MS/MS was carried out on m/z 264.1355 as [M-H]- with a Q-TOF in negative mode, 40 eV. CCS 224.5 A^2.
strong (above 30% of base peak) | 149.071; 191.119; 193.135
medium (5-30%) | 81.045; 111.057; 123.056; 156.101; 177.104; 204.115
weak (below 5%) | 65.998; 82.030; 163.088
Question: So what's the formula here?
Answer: C13H19N3O3
Question: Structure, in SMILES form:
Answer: Cn1cc(C(=O)N2CCCC(CCC(=O)O)C2)cn1
